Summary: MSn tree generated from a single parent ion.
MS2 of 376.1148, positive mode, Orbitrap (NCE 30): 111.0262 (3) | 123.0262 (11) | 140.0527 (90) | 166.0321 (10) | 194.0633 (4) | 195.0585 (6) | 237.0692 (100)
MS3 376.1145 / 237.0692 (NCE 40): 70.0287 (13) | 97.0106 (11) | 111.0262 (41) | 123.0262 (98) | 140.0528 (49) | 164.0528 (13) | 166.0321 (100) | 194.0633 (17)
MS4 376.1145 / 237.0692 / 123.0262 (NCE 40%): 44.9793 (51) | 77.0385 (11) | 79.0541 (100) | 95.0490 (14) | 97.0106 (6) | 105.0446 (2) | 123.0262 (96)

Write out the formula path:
C18H22N3O2S2+, minus C7H9NS gives C11H13N2O2S+, minus C4H6N2O2 gives C7H7S+
In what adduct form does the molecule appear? [M+H]+. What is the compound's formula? C18H21N3O2S2. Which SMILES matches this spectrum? O=C(CCNC(=O)N1CCc2sccc2C1)N1CCc2sccc2C1.
